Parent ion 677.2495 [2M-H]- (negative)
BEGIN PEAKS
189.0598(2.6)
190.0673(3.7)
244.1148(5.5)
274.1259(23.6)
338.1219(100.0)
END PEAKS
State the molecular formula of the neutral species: C17H19F2NO4
Elucidated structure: O=C(O)CN(C(=O)C1CC1c1c(F)cccc1F)C1CCOCC1
MS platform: Bruker timsTOF Pro 2
Which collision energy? 20/40/60 eV combined
Collision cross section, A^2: 247.3
